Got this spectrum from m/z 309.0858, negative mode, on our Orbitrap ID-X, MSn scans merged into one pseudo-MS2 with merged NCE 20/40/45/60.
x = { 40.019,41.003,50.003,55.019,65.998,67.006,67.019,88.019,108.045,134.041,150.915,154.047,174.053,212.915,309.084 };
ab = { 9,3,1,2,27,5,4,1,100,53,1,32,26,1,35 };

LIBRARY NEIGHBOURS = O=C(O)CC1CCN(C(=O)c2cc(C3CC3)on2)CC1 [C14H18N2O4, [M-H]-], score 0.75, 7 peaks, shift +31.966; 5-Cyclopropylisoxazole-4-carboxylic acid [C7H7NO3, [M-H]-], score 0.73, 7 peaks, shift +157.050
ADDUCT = [M-H]-
NEUTRAL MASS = 310.0929
CANDIDATE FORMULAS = C15H13F3N2O2 (+0.5 ppm), C10H11FN8O3 (-2.4 ppm), C13H18F3O3P (-4.8 ppm); 32 CHNOPSFCl formulas within 5 ppm
FORMULA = C15H13F3N2O2
FRAGMENTS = 154.047 C8H6F2N-, 134.041 C8H5FN-, 108.045 C6H6NO-
RDBE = 9
CLASS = Benzene and substituted derivatives / Trifluoromethylbenzenes
NAME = Laflunimus
SMILES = Cc1cc(NC(=O)C(C#N)=C(O)C2CC2)ccc1C(F)(F)F
